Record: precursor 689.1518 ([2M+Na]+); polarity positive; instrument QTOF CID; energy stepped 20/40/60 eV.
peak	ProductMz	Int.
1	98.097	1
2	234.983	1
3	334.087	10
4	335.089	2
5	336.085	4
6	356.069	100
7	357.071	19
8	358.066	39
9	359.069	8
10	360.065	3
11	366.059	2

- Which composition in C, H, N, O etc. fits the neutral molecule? C14H20ClNO4S
- Ion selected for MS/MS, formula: C28H40Cl2N2NaO8S2+
- Top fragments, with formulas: 356.069 C14H20ClNNaO4S+
- RDB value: 5
- SMILES: COc1cc(S(=O)(=O)N2CCCCCC2)c(OC)cc1Cl
